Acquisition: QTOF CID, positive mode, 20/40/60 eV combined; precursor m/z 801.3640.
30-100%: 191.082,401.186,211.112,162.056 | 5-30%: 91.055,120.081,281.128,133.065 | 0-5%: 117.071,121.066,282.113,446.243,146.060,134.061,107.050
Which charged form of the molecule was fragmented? [2M+H]+. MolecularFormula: C25H24N2O3. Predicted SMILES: C1(C(=O)NC(C)c2cccc(OCc3ccccc3)c2)CNC(=O)c2ccccc21.
